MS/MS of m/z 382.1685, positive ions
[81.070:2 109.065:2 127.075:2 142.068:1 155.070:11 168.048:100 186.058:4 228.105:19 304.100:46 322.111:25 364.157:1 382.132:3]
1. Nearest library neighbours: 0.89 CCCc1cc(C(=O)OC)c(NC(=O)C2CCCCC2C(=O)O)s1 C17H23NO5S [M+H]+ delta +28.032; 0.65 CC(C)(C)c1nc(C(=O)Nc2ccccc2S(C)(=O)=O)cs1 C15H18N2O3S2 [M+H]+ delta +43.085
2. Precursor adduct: [M+H]+
3. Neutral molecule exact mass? 381.1610
4. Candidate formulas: C19H27NO5S (+0.6 ppm), C22H24ClN3O (+1.1 ppm), C12H24F5N5OS (-2.5 ppm), C14H22F3N5O4 (-3.1 ppm), C17H24ClF4N3 (+4.6 ppm); 39 CHNOPSFCl formulas within 5 ppm
5. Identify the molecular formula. C19H27NO5S
6. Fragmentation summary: 322.111 C16H20NO4S+, 304.100 C16H18NO3S+, 228.105 C11H18NO2S+, 186.058 C8H12NO2S+, 168.048 C8H10NOS+, 155.070 C8H11O3+
7. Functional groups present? carboxylic acid, ester, amide, thiophene
8. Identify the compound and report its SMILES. CCc1c(C)sc(NC(=O)C2CCCCC2C(=O)O)c1C(=O)OC(C)C
9. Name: 2-({[4-ethyl-3-(isopropoxycarbonyl)-5-methyl-2-thienyl]amino}carbonyl)cyclohexanecarboxylic acid
10. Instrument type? Orbitrap ID-X
11. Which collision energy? NCE 20
